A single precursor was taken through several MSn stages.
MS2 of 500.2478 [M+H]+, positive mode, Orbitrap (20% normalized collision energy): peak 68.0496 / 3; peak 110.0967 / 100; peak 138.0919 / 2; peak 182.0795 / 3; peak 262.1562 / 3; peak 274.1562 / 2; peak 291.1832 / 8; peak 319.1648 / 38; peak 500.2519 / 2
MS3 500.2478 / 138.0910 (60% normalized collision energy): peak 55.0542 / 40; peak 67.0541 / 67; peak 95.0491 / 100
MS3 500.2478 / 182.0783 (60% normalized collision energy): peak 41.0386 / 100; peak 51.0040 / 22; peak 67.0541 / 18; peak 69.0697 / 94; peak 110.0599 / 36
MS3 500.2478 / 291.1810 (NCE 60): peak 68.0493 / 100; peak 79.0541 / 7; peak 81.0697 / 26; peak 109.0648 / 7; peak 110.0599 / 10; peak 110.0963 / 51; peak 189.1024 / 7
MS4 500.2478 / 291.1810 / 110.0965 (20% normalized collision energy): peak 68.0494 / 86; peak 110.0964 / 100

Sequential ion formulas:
C23H33F3N5O4+, minus C15H21F3N4O3 gives C8H12NO+
C23H33F3N5O4+, minus C16H22N4O3 gives C7H11F3NO+
C23H33F3N5O4+, minus C8H10F3NO2 gives C15H23N4O2+, minus C8H11N3O2 gives C7H12N+
What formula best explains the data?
C23H32F3N5O4
Molecular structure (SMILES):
CC(C)(C)C(NC(=O)C(F)(F)F)C(=O)N1CC2C(C1C(=O)NC(C#N)CC1CCNC1=O)C2(C)C
Name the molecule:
Nirmatrelvir
